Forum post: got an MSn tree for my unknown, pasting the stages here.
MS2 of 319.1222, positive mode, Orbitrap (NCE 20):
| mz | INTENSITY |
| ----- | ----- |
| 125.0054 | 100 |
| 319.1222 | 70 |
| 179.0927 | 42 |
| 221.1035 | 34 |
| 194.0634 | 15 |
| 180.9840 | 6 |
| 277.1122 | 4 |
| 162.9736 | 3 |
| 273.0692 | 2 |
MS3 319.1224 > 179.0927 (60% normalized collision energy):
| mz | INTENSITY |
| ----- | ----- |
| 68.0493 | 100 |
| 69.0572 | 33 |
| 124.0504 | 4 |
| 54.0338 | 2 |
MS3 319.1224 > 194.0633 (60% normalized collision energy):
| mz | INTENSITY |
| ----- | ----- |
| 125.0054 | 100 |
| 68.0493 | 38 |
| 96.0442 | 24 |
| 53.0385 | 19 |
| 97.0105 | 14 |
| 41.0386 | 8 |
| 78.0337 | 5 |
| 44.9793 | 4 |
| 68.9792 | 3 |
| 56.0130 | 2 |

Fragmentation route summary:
C15H19N4O2S+ -(C7H8OS)-> C8H11N4O+
C15H19N4O2S+ -(C5H7N3O)-> C10H12NOS+
{"adduct": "[M+H]+", "formula": "C15H18N4O2S", "smiles": "CC(=O)Nc1cnn(C2CCN(C(=O)c3cc(C)cs3)C2)c1"}
